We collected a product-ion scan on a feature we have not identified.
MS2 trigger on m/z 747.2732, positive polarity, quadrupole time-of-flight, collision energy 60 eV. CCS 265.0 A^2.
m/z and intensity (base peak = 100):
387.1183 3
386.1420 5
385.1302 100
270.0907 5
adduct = [2M+Na]+
neutral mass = 362.1413
precursor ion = C34H44N8NaO6S2+
fragments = 385.1302 C17H22N4NaO3S+, 270.0907 C11H16N3O3S+
formula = C17H22N4O3S
rdbe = 9
smiles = O=C(CS(=O)(=O)c1nc(CCC2CCCC2)n[nH]1)Nc1ccccc1
